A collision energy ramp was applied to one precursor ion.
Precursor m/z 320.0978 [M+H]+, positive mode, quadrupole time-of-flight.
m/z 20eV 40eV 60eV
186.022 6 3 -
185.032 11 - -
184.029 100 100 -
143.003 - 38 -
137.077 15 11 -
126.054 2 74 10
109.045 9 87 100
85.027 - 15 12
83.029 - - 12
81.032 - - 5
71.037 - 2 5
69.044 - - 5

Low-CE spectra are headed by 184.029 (C5H6N5OS+); high-CE spectra are headed by 109.045 (C7H6F+).
Fragments: 184.029 C5H6N5OS+, 137.077 C9H10F+, 109.045 C7H6F+
Formula: C14H14FN5OS
Smiles: CCC(Sc1nnc2nc(O)c(C)nn12)c1ccc(F)cc1
